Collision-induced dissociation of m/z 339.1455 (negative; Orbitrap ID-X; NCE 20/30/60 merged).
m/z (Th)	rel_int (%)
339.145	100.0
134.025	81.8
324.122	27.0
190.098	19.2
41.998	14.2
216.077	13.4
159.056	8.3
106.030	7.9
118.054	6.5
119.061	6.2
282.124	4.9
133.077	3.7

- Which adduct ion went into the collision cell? [M-H]-
- Chemical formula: C18H20N4O3
- What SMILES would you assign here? COc1ccc(NC(=O)Cn2c(C)cc(-c3nnc(C)o3)c2C)cc1
